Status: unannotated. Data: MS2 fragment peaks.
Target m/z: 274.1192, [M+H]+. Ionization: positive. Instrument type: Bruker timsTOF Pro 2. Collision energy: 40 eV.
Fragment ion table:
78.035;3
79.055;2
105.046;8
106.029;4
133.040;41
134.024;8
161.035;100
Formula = C14H15N3O3
Smiles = O=C(c1cc(-c2ccoc2)n[nH]1)N1CC2C(CO)C2C1
